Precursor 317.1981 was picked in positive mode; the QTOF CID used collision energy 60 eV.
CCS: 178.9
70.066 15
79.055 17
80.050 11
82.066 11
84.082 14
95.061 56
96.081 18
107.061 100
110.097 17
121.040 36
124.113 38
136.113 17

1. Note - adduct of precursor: [M+H]+
2. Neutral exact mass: 316.1899
3. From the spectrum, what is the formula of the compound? C17H24N4O2
4. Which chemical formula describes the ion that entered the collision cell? C17H25N4O2+
5. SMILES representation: CC(=O)N1CCCC1C1CCCN1CC(=O)Nc1cccnc1
